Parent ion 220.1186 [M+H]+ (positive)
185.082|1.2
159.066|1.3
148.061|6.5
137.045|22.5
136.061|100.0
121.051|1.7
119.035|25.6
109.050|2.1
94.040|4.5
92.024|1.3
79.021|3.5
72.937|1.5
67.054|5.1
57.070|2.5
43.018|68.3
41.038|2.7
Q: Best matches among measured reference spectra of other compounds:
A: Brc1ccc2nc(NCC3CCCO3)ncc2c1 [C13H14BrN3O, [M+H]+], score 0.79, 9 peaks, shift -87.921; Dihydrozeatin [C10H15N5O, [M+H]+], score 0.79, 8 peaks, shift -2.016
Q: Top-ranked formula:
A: C10H13N5O
Q: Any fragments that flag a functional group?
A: 136.061 = protonated adenine
Q: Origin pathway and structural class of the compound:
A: Alkaloids; Pseudoalkaloids; Purine alkaloids
Q: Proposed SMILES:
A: CC(=CCNc1ncnc2nc[nH]c12)CO
Q: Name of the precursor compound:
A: trans-Zeatin
Q: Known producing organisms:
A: Zea mays, Solanum lycopersicum, Arabidopsis thaliana, Agrobacterium tumefaciens and 10 more
Q: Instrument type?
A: Orbitrap ID-X
Q: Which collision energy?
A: NCE 60
